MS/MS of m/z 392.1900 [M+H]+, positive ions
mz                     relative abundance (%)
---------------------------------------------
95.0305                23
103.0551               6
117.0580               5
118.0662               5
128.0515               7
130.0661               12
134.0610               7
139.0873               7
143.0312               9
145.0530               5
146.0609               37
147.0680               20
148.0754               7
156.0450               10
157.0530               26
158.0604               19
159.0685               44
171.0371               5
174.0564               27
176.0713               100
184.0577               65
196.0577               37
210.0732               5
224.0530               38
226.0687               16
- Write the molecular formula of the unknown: C19H23F2N5O2
- Assign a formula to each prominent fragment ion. 148.0754 C9H10NO+; 143.0312 C7H5F2O+
- 2D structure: Cc1c(C(=O)N2CCCN(C3CC3)CC2)nnn1-c1ccc(OC(F)F)cc1
- MS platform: Bruker timsTOF Pro 2
- Energy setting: 60 eV
- CCS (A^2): 195.9
